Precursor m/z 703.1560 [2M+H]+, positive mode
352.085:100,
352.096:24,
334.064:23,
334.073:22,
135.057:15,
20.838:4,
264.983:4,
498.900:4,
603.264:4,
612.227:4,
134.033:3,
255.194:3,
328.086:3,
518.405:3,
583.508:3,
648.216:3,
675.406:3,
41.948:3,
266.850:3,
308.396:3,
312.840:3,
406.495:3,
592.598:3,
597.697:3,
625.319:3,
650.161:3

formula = C15H9F4N5O
smiles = O=C(Nc1ccccc1-c1nn[nH]n1)c1cccc(C(F)(F)F)c1F
name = 2-fluoro-N-[2-(2H-1,2,3,4-tetrazol-5-yl)phenyl]-3-(trifluoromethyl)benzamide
instrument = Bruker timsTOF Pro 2
collision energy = 40 eV
ccs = 234.0
